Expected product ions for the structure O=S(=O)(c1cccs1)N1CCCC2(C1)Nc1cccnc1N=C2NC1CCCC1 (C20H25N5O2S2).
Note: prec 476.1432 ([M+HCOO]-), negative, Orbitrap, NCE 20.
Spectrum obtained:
430.1375 = 100.0, 146.9575 = 71.1, 44.9978 = 36.2, 82.9959 = 3.0
